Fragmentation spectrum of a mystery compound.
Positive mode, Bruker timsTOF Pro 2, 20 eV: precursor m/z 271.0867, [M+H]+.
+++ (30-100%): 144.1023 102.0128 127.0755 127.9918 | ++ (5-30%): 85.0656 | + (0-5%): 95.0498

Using [M+H]+, the arithmetic 271.0867 - 1.0073 gives 270.0794 Da for M.
32 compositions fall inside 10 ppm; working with C10H14N4O3S (+2.8 ppm; RDBE 6).
Given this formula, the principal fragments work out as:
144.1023 C7H14NO2+, loss of C3HN3OS
127.9918 C3H2N3OS+, loss of C7H13NO2
127.0755 C7H11O2+, loss of C3H4N4OS
102.0128 C2H4N3S+, loss of C8H11NO3
85.0656 C5H9O+, loss of C5H6N4O2S
Substructures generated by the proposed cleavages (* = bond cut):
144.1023 *NC1(CC(=O)OC)CCC1
127.9918 *C(=O)Nc1nncs1
127.0755 *C1(CC(=O)OC)CCC1
102.0128 *Nc1nncs1
Formula C10H14N4O3S - structure COC(=O)CC1(NC(=O)Nc2nncs2)CCC1.
